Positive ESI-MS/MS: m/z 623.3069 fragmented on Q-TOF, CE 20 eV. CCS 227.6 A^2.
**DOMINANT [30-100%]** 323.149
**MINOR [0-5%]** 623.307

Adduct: [2M+Na]+
Neutral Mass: 300.1586
Formula: C16H20N4O2
Precursor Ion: C32H40N8NaO4+
